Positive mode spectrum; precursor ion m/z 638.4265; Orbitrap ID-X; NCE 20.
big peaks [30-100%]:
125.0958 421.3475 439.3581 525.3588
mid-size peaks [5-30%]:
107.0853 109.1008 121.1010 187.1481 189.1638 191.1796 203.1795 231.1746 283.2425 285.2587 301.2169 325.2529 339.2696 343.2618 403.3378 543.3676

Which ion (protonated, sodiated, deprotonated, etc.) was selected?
[M+NH4]+
Which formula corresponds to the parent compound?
C35H56O9
SMILES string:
C=C(C)C(O)CCC(C)(O)C1(O)CCC2(C)C1C(OC(C)=O)CC1C3(C)CCC(OC(=O)CC(=O)O)C(C)(C)C3CCC12C
Name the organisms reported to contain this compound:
Betula pendula
